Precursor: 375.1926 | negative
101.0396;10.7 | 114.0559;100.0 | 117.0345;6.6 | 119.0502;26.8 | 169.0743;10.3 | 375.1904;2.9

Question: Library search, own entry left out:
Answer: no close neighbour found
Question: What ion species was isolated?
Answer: [M-H]-
Question: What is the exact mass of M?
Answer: 376.1998
Question: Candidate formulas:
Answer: C20H28N2O5 (+0.1 ppm), C19H34FO2PS (-0.6 ppm), C13H25FN8O4 (+4.2 ppm); 34 CHNOPSFCl formulas within 5 ppm
Question: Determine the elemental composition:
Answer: C20H28N2O5
Question: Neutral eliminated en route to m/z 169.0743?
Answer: C12H16NO2
Question: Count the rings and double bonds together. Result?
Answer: 8
Question: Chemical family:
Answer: Amino acids, peptides, and analogues
Question: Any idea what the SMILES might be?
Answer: CC(C)C(C(=O)N1CCCC1C(=O)O)N(C)C(=O)C(O)Cc1ccccc1
Question: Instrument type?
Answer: Orbitrap ID-X, MSn scans merged into one pseudo-MS2
Question: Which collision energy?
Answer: NCE 20/30/40/60 merged
